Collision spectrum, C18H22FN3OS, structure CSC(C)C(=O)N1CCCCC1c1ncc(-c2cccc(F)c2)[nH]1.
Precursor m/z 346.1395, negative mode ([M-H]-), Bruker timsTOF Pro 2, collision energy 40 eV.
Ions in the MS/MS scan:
{"ms2": [
  {"mz": 161.052, "intensity": 4},
  {"mz": 174.060, "intensity": 6},
  {"mz": 200.075, "intensity": 14},
  {"mz": 211.068, "intensity": 4},
  {"mz": 213.083, "intensity": 9},
  {"mz": 227.099, "intensity": 33},
  {"mz": 244.125, "intensity": 100},
  {"mz": 270.104, "intensity": 3},
  {"mz": 300.152, "intensity": 3}
]}
Ion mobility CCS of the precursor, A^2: 194.2
